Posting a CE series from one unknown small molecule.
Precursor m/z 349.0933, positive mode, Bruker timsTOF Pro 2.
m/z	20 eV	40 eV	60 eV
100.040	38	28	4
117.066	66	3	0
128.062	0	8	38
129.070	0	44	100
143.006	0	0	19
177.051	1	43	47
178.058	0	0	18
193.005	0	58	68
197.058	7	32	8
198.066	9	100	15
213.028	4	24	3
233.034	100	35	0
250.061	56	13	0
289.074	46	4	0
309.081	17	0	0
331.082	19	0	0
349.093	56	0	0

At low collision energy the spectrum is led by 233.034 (C11H9ClF3+); at high energy, 129.070 (C10H9+) takes over.
The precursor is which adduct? [M+H]+. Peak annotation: 331.082 C15H15ClF3N2O+, 309.081 C15H15ClFN2O2+, 289.074 C15H14ClN2O2+, 250.061 C11H12ClF3N+, 233.034 C11H9ClF3+, 197.058 C11H8F3+, 177.051 C11H7F2+, 129.070 C10H9+. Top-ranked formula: C15H16ClF3N2O2. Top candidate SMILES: CNC(=O)CC(=O)NCC1(c2cc(C(F)(F)F)ccc2Cl)CC1.
